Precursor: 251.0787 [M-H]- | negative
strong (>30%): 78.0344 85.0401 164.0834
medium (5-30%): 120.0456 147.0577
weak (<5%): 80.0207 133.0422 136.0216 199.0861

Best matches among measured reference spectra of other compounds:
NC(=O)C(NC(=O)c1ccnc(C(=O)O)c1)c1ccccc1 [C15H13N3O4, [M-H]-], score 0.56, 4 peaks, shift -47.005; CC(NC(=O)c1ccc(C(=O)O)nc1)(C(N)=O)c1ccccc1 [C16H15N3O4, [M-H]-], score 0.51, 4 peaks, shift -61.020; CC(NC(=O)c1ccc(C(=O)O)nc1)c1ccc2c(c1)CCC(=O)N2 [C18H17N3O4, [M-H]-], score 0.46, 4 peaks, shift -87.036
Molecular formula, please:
C10H12N4O4
Formula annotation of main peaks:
164.0834 C8H10N3O-; 147.0577 C8H7N2O-; 120.0456 C7H6NO-; 85.0401 C3H5N2O-; 78.0344 C5H4N-
Title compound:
6-{[2-(carbamoylamino)ethyl]carbamoyl}pyridine-2-carboxylic acid
Translate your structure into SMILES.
NC(=O)NCCNC(=O)c1cccc(C(=O)O)n1
MS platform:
Bruker timsTOF Pro 2
Which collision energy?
40 eV
CCS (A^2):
151.6
